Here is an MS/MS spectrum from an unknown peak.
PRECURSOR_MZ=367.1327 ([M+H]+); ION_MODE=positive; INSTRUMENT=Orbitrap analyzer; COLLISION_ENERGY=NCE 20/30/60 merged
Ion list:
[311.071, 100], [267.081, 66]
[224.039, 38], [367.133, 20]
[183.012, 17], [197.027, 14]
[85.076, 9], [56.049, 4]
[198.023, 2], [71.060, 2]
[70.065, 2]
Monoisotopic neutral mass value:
366.1259
Formula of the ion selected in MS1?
C17H21ClFN4O2+
Key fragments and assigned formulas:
311.071 C13H13ClFN4O2+; 267.081 C12H13ClFN4+; 224.039 C10H8ClFN3+; 183.012 C8H5ClFN2+; 85.076 C4H9N2+
Q: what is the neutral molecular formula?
C17H20ClFN4O2
DBE:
9
Which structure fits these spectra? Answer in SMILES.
CC(C)(C)OC(=O)N1CCN(c2ncnc3c(F)cc(Cl)cc23)CC1
